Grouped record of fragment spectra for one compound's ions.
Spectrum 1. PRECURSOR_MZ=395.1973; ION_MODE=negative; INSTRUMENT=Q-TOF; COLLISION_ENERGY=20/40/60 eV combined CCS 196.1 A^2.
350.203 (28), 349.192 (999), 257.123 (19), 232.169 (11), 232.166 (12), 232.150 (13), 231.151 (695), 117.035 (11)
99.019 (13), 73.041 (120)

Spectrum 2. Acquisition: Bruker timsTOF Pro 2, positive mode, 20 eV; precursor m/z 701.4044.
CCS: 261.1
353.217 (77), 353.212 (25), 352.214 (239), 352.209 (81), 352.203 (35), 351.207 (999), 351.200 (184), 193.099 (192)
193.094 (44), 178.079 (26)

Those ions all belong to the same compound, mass 350.1991 from 395.1973 as [M+HCOO]-, 350.1986 from 701.4044 as [2M+H]+.
Write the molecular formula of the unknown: C22H26N2O2. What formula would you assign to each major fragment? from the [M+HCOO]- precursor, 349.192 C22H25N2O2-; 231.151 C14H19N2O-; 73.041 C2H5N2O-. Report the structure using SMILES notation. CC1CCCc2ccccc2C1NC(=O)CNC(=O)Cc1ccccc1.
